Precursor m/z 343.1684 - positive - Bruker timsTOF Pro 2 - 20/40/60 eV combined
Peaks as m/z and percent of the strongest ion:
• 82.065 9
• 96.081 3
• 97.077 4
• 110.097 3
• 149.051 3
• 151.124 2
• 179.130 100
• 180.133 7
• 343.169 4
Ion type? [M+H]+. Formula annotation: C17H19FN6O. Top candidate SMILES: Fc1ccccc1-c1noc(CN2CCCC(Cn3ccnn3)C2)n1.
